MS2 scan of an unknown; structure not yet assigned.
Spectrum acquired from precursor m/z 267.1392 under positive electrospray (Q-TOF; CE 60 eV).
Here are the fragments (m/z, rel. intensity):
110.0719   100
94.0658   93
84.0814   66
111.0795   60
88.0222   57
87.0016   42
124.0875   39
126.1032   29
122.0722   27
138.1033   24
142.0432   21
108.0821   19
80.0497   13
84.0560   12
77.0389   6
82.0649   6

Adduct [M+H]+ -> M = 267.1392 - 1.0073 = 266.1319 Da
There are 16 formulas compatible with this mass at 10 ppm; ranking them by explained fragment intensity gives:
C11H18N6S +2.1 ppm, 100%
C8H19FN6OS -2.2 ppm, 95%
C13H19ClN4 +7.9 ppm, 91%
best_formula=C11H18N6S ppm_error=+2.1 rdbe=6
Top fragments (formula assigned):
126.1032 C6H12N3+, loss of C5H7N3S
124.0875 C6H10N3+, loss of C5H9N3S
111.0795 C5H9N3+, loss of C6H10N3S
110.0719 C5H8N3+, loss of C6H11N3S
87.0016 C2H3N2S+, loss of C9H16N4
Annotation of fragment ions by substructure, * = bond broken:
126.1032 *c1nnc(C(C)C)n1C
124.0875 *c1nnc(C(C)C)n1C
87.0016 *c1nsc(*)n1
Identified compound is 3-ethyl-N-{[4-methyl-5-(propan-2-yl)-4H-1,2,4-triazol-3-yl]methyl}-1,2,4-thiadiazol-5-amine; C11H18N6S; CCc1nsc(NCc2nnc(C(C)C)n2C)n1
